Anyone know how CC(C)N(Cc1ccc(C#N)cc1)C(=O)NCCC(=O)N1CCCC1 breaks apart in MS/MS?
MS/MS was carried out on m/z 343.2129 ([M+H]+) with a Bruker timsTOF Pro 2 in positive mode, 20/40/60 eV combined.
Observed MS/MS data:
mass_to_charge: [72.0820, 89.0397, 98.0611, 116.0502, 126.0921, 159.0562, 169.0979, 175.1238, 272.1413]
rel_int: [5, 5, 9, 39, 14, 3, 100, 16, 3]
Collision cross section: 190.5
